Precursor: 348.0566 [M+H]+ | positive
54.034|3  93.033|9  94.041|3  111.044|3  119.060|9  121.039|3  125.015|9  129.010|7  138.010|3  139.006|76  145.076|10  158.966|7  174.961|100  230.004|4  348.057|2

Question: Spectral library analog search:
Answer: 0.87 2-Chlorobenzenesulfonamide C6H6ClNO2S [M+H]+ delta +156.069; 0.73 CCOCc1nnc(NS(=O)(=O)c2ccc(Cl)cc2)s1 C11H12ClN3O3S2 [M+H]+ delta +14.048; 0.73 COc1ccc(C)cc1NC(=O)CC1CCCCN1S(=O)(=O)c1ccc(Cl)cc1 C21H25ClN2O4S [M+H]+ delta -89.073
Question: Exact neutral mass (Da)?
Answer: 347.0495
Question: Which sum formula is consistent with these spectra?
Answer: C16H14ClN3O2S
Question: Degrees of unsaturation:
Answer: 11
Question: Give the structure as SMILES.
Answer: c1cccc(Cl)c1S(=O)(=O)N1CC(n2cnc3ccccc32)C1
Question: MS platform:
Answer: Orbitrap ID-X
Question: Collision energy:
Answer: NCE 45
